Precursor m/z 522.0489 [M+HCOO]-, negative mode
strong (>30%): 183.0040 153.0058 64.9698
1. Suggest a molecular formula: C19H16ClN5O6S
2. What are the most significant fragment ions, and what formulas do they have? 64.9698 HO2S-
3. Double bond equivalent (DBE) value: 14
4. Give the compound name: VR23
5. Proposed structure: O=[N+]([O-])c1ccc(S(=O)(=O)N2CCN(c3ccnc4cc(Cl)ccc34)CC2)c([N+](=O)[O-])c1
6. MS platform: Orbitrap ID-X
7. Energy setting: 60% (normalized)
